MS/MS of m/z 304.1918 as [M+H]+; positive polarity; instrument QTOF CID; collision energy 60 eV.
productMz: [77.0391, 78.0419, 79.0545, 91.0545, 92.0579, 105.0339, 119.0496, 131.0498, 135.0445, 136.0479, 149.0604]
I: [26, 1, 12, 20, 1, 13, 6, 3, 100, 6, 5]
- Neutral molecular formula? C18H25NO3
- Which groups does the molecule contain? amide; benzene ring; piperidine
- Top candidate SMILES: CCCC1CCCCN1C(=O)CCc1cccc2c1OCO2
